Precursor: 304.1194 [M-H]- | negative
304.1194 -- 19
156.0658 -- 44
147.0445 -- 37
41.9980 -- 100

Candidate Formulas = C7H21F2N7S2 (-0.4 ppm), C16H19NO5 (+1.2 ppm), C13H20FNO6 (-2.6 ppm), C11H20ClN5O3 (+4.0 ppm); 16 CHNOPSFCl formulas within 5 ppm
Formula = C16H19NO5
Smiles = COc1cccc2cc(C(=O)NCC3(O)CCOCC3)oc12
Instrument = Orbitrap ID-X
Collision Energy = NCE 30%
